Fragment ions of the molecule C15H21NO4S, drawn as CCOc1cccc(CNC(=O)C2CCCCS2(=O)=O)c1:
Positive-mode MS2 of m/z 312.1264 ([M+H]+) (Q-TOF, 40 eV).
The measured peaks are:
m/z 77.039, y 9, id C6H5+
m/z 79.055, y 14, id C6H7+
m/z 91.055, y 20, id C7H7+
m/z 105.071, y 3, id C8H9+
m/z 107.050, y 52, id C7H7O+
m/z 107.086, y 2, id C8H11+
m/z 135.081, y 100, id C9H11O+
Collision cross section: 174.4
